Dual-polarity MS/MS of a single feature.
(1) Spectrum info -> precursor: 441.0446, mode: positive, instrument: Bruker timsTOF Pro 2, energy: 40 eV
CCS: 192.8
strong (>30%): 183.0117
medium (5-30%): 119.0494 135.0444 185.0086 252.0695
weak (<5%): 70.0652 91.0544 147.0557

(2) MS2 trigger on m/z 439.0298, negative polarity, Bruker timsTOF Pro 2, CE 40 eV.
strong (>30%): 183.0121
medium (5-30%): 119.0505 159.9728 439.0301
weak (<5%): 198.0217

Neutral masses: 440.0373 from 441.0446 as [M+H]+, 440.0371 from 439.0298 as [M-H]-.
Q: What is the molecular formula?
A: C19H18Cl2N2O4S
Q: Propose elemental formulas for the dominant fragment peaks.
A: from the [M-H]- precursor, 183.0121 C8H7O3S-, 159.9728 C6H4Cl2N-, 119.0505 C8H7O-
Q: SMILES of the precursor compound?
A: O=C(Nc1cc(Cl)ccc1Cl)C1CCCN1S(=O)(=O)c1ccc2c(c1)CCO2
